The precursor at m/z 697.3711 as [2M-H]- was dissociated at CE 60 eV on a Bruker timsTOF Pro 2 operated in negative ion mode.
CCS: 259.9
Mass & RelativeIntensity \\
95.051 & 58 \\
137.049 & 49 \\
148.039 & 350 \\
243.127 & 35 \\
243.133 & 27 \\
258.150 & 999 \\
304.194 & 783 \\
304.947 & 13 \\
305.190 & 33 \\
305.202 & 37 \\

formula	C19H27NO5
fragments	304.194 C18H26NO3-; 258.150 C16H20NO2-; 148.039 C8H6NO2-; 137.049 C7H7NO2-; 95.051 C6H7O-
name	2-[3-({3-ethoxyspiro[3.5]nonan-1-yl}carbamoyl)-4-methylfuran-2-yl]acetic acid
smiles	CCOC1CC(NC(=O)c2c(C)coc2CC(=O)O)C12CCCCC2
